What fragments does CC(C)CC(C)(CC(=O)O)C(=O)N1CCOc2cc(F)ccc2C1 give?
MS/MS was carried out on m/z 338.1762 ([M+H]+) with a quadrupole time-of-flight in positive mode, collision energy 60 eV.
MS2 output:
# abundant, >30%
83.0856 [C6H11+], 97.0453 [C6H6F+], 123.0609 [C8H8F+], 125.0403 [C7H6FO+]
# less abundant, 5-30%
70.0287 [C3H4NO+], 77.0390 [C6H5+], 86.0604 [C4H8NO+], 95.0296 [C6H4F+], 103.0548 [C8H7+], 109.0451 [C7H6F+], 151.0554 [C9H8FO+], 166.0681 [C9H9FNO+]
Ion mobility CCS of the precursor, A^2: 174.2
